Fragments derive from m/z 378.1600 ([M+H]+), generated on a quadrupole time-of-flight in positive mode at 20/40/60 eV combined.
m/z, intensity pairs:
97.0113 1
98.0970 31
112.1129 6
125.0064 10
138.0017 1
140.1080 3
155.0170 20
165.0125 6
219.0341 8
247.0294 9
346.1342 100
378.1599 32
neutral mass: 377.1522
precursor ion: C17H24N5O3S+
fragments: 346.1342 C16H20N5O2S+, 247.0294 C10H7N4O2S+, 155.0170 C7H7O2S+, 125.0064 C6H5OS+, 98.0970 C6H12N+
formula: C17H23N5O3S
groups: amide; methoxy; thiophene
smiles: COCc1ccsc1C(=O)Nc1ncn(CC(=O)N2CCCCCC2)n1
